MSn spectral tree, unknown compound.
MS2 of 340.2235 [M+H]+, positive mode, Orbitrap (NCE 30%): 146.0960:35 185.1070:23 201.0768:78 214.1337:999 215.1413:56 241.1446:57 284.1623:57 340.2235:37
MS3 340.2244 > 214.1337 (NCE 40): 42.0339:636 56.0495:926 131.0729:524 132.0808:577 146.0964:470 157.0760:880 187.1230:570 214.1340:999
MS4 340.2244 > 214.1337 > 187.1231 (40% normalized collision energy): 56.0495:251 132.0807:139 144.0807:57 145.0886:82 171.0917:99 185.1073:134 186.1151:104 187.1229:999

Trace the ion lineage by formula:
C18H26N7+ -(C5H10N4)-> C13H16N3+ -(CHN)-> C12H15N2+
{"formula": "C18H25N7", "smiles": "Cc1ccc(C)c(-n2ncc(NCc3nnnn3C(C)(C)C)c2C)c1"}
